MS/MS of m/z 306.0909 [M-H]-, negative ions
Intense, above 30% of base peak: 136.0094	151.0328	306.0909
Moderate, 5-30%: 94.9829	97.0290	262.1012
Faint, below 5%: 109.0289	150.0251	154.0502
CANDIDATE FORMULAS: C13H19ClFNO4 (-1.6 ppm), C14H17N3O3S (-2.9 ppm), C12H11F2N7O (-3.7 ppm), C14H14FN3O4 (+4.4 ppm); 23 CHNOPSFCl formulas within 5 ppm
FORMULA: C14H17N3O3S
SMILES: C1C(CC(=O)O)CCN1C(=O)c1cc2c(C)nn(C)c2s1
INSTRUMENT: Orbitrap ID-X
COLLISION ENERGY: stepped or merged NCE 20/30/60
